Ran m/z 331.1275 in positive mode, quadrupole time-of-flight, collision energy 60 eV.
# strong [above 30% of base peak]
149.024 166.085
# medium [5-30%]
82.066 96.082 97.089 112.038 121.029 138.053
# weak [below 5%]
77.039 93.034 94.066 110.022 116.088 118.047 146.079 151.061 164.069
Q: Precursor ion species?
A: [M+H]+
Q: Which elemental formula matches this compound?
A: C15H17F3N2O3
Q: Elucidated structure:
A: CN1CC(NC(=O)c2cccc3c2OCO3)CCC1C(F)(F)F
